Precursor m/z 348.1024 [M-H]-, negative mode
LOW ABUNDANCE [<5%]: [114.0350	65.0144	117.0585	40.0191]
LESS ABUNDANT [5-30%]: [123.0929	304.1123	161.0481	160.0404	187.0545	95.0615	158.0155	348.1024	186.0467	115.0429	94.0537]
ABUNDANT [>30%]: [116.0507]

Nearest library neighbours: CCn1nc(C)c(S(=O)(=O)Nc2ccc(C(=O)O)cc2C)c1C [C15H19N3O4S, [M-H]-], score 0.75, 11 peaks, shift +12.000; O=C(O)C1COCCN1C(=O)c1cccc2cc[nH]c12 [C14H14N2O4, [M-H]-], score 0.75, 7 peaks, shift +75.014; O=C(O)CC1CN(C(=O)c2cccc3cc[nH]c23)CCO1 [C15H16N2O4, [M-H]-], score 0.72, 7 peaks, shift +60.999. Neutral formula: C16H19N3O4S. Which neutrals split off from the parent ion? CO2 (carbon dioxide) to 304.1123. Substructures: carboxylic acid; aniline nitrogen; sulfonamide; benzene ring; pyrazole. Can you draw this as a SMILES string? CCn1nc(C)c(S(=O)(=O)N2CCc3cc(C(=O)O)ccc32)c1C. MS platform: Orbitrap ID-X, MSn scans merged into one pseudo-MS2. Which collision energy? NCE 20/30/40/60 merged.
